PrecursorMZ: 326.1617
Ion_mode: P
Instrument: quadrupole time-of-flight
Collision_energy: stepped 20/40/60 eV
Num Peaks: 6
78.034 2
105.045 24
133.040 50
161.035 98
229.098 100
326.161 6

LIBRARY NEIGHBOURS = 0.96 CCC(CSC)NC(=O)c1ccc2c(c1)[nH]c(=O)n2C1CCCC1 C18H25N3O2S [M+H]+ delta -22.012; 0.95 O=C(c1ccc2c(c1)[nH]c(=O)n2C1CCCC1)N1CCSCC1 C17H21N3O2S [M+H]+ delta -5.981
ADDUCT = [M+H]+
CANDIDATE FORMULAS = C17H19N5O2 (+1.7 ppm), C12H19F4N5O (+5.7 ppm), C14H23N5O2S (-8.7 ppm), C15H18F3N5 (+9.2 ppm); 31 CHNOPSFCl formulas within 10 ppm
FORMULA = C17H19N5O2
FRAGMENTS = 229.098 C13H13N2O2+, 161.035 C8H5N2O2+, 133.040 C7H5N2O+
GROUPS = amide, benzene ring, imidazole, pyrazole
SMILES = C(=O)(NCc1cc[nH]n1)c1ccc2c(c1)[nH]c(=O)n2C1CCCC1
